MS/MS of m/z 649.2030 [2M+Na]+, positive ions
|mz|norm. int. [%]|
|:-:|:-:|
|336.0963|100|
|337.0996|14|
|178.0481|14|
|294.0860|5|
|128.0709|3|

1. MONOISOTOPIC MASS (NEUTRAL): 313.1063
2. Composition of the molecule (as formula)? C16H15N3O4
3. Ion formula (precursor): C32H30N6NaO8+
4. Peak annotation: 336.0963 C16H15N3NaO4+, 294.0860 C14H13N3NaO3+
5. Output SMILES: CC(=O)N1CC(O)CC1c1nc(-c2cc3ccccc3o2)no1
6. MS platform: Bruker timsTOF Pro 2
7. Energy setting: 40 eV
8. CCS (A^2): 233.5
